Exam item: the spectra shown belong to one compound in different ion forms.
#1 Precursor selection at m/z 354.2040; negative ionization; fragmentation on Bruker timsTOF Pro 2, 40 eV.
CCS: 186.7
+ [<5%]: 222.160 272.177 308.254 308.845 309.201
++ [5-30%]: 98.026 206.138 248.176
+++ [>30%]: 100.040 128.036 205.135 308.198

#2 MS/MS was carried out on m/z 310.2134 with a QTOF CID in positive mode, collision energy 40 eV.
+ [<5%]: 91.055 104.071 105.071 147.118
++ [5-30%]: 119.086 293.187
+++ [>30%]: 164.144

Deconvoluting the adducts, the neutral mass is 309.2058 from 354.2040 as [M+HCOO]-; 309.2061 from 310.2134 as [M+H]+.
Q: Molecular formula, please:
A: C16H27N3O3
Q: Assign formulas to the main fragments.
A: from the [M+HCOO]- precursor, 308.198 C16H26N3O3-, 205.135 C12H17N2O-, 128.036 C5H6NO3-, 100.040 C4H6NO2-, 98.026 C4H4NO2-
Q: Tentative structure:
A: NC1(CNC(=O)NC2COCC2O)C2CC3CC(C2)CC1C3
